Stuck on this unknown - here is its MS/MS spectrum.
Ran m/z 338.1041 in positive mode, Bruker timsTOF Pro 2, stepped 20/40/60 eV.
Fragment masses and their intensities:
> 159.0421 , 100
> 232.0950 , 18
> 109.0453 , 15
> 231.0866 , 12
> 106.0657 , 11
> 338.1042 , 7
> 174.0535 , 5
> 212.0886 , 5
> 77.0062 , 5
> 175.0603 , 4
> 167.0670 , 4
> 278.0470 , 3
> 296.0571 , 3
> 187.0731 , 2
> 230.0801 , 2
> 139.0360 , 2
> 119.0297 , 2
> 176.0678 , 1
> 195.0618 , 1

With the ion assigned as [M+H]+, the free molecule has mass 338.1041 - 1.0073 = 337.0968.
Considering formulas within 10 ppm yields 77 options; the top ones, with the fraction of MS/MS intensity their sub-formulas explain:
C12H12F5N5O +1.8 ppm, 100%
C14H18F3NO3S +2.6 ppm, 100%
C12H15F4N5S -4.8 ppm, 100%
C15H11F4N5 +5.2 ppm, 100%
C14H18F3NO3S and C15H11F4N5 explain the fragments about equally well. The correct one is C14H18F3NO3S (+2.6 ppm, RDBE 5).
Formulas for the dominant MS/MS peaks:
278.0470 C11H11F3NO2S+, loss of C3H8O
232.0950 C11H13F3NO+, loss of C3H6O2S
212.0886 C11H12F2NO+, loss of C3H7FO2S
174.0535 C8H7F3N+, loss of C6H12O3S
159.0421 C8H6F3+, loss of C6H13NO3S
109.0453 C7H6F+, loss of C7H13F2NO3S
106.0657 C7H8N+, loss of C7H11F3O3S
77.0062 C2H5OS+, loss of C12H14F3NO2
Bond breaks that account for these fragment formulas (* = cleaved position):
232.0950 *C(C)C(=O)NCc1ccc(C(F)(F)F)cc1
174.0535 *NCc1ccc(C(F)(F)F)cc1
159.0421 *Cc1ccc(C(F)(F)F)cc1
106.0657 *NCc1ccc(*)cc1
Our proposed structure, CC(C)S(=O)(=O)C(C)C(=O)NCc1ccc(C(F)(F)F)cc1, matches the formula C14H18F3NO3S.
